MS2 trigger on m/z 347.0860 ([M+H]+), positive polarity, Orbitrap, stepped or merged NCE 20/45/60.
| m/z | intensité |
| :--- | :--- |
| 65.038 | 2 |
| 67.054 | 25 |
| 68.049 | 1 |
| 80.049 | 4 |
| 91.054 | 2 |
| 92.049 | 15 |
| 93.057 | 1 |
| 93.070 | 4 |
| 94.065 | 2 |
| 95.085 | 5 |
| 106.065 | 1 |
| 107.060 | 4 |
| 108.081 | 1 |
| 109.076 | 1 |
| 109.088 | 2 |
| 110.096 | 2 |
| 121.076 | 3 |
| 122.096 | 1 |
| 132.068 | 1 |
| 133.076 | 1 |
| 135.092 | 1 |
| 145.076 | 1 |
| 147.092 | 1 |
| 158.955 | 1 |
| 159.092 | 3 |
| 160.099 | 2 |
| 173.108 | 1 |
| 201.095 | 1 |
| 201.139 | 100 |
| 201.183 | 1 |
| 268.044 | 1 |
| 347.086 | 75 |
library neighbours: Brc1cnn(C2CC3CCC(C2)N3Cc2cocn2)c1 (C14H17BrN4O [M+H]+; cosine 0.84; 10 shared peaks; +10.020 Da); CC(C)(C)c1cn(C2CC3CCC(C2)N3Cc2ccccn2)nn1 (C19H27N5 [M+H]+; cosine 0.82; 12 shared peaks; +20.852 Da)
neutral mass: 346.0793
formula: C16H19BrN4
precursor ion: C16H20BrN4+
fragments: 201.139 C13H17N2+, 107.060 C6H7N2+, 95.085 C7H11+, 93.070 C7H9+, 92.049 C6H6N+, 80.049 C5H6N+, 67.054 C5H7+
smiles: C1C2CCC(CC1n1cc(Br)cn1)N2Cc1ccncc1
